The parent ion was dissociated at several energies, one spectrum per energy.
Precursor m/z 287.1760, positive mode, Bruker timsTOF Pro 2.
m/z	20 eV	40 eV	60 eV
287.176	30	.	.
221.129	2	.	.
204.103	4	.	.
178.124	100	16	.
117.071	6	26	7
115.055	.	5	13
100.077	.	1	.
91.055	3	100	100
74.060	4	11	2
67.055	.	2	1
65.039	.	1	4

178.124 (C11H16NO+) rules the low-energy spectrum, and 91.055 (C7H7+) rules the high-energy one.
1. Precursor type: [M+H]+
2. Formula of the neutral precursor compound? C17H22N2O2
3. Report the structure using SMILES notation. O=C(NC1CC=CC1)N1CCOC(Cc2ccccc2)C1
